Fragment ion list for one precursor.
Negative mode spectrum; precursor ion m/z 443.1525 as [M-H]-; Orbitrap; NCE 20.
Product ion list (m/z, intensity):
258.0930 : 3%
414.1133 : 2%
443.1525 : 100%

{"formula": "C25H21FN4O3", "smiles": "c1ccc(F)c(C(=O)Nc2c(C(=O)Nc3ccc(OCC)cc3)cnn2-c2ccccc2)c1"}
